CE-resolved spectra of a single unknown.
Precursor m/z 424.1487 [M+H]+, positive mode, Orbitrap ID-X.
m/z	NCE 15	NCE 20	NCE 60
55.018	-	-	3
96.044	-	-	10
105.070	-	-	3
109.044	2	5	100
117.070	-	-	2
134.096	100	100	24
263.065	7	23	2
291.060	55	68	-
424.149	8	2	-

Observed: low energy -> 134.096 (C9H12N+) base peak; high energy -> 109.044 (C7H6F+) base peak.
1. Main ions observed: 291.060 C14H12FN2O2S+, 263.065 C13H12FN2OS+, 134.096 C9H12N+, 109.044 C7H6F+
2. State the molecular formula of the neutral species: C23H22FN3O2S
3. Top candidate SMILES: Cc1[nH]c(SCc2ccccc2F)nc(=O)c1CC(=O)N1CCc2ccccc2C1
